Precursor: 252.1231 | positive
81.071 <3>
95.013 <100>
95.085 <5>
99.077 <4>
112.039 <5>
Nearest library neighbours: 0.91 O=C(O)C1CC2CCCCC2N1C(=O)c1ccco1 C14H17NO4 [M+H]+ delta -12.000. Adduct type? [M+H]+. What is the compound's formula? C13H17NO4. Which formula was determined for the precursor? C13H18NO4+. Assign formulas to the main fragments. 112.039 C5H6NO2+, 95.085 C7H11+, 95.013 C5H3O2+. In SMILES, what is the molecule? c1coc(C(=O)NC2CCCCC2CC(=O)O)c1. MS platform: Bruker timsTOF Pro 2. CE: 40 eV. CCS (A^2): 153.8.
